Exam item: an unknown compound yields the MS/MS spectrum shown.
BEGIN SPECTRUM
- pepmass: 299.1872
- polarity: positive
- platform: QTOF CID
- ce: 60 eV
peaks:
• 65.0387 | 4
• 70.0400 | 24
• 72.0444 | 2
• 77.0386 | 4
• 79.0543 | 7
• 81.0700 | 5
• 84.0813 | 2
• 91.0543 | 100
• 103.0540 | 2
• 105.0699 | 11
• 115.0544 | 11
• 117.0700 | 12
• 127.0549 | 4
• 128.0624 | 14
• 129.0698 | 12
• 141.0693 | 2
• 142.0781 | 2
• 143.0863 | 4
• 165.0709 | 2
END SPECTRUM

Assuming [M+H]+, what neutral mass results? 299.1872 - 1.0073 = 298.1799 Da.
Against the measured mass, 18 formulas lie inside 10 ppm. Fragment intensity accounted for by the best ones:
C17H22N4O +1.9 ppm, 100%
C14H23FN4O2 -1.9 ppm, 87%
C10H19FN10 +7.1 ppm, 97%
Fragment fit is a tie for C17H22N4O and C10H19FN10. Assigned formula C17H22N4O (+1.9 ppm, RDBE 9).
Subformula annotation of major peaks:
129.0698 C10H9+, loss of C7H14N4O
128.0624 C10H8+, loss of C7H15N4O
117.0700 C9H9+, loss of C8H14N4O
115.0544 C9H7+, loss of C8H16N4O
105.0699 C8H9+, loss of C9H14N4O
91.0543 C7H7+, loss of C10H16N4O; benzyl/tropylium
81.0700 C6H9+, loss of C11H14N4O
79.0543 C6H7+, loss of C11H16N4O
70.0400 C2H4N3+, loss of C15H19NO
Pretty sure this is c1cccc(CC2(NC(=O)C(C)n3cncn3)CCCC2)c1 - formula checks out as C17H22N4O.
